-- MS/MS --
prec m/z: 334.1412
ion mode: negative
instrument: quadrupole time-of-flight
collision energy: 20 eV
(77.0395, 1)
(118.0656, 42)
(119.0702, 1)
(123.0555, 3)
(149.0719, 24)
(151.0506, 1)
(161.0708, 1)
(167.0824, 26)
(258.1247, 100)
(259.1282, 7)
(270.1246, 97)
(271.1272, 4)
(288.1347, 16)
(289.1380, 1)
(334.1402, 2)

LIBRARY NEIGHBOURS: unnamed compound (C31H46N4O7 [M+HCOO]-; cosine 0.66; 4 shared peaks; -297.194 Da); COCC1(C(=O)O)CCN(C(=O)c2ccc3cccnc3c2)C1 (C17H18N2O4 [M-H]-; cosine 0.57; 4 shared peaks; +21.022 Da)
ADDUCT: [M+HCOO]-
NEUTRAL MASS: 289.1426
FORMULA: C15H19N3O3
SMILES: Cc1noc(C)c1CNC(=O)NC(CO)c1ccccc1
